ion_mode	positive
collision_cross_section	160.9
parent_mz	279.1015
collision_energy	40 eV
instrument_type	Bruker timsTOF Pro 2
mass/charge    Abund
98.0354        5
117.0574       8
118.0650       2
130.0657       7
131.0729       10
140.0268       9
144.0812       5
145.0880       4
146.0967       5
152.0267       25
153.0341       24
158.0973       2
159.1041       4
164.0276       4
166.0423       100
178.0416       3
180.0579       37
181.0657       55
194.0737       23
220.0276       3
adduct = [M+H]+
formula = C13H15ClN4O
fragments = 180.0579 C10H11ClN+, 166.0423 C9H9ClN+, 152.0267 C8H7ClN+
groups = aniline nitrogen; benzene ring; aryl chloride
smiles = O=c1nc(CN2CCCCc3c(Cl)cccc32)[nH][nH]1
